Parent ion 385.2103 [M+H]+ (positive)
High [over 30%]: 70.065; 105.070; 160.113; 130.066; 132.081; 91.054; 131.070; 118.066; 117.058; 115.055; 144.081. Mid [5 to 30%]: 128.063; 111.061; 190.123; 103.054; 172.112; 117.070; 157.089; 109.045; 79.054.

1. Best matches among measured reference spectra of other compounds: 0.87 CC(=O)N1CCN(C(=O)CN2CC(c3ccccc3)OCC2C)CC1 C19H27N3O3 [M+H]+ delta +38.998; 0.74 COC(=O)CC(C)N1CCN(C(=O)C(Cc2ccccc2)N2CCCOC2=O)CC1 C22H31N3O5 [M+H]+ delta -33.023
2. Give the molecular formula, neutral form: C20H27F3N2O2
3. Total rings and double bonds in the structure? 7
4. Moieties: amide, tertiary amine, benzene ring, morpholine, trifluoromethyl
5. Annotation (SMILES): CC1CN(CC(=O)NC2CCC(C(F)(F)F)CC2)CC(c2ccccc2)O1
6. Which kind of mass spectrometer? Bruker timsTOF Pro 2
7. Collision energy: 60 eV
8. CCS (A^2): 201.8
